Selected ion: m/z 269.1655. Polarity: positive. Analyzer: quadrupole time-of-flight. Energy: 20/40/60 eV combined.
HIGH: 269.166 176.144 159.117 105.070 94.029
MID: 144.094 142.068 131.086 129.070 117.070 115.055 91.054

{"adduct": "[M+H]+", "formula": "C17H20N2O", "smiles": "Cc1ccccc1C1CC(C)N(C(=O)c2ccc[nH]2)C1", "name": "2-[2-methyl-4-(2-methylphenyl)pyrrolidine-1-carbonyl]-1H-pyrrole"}
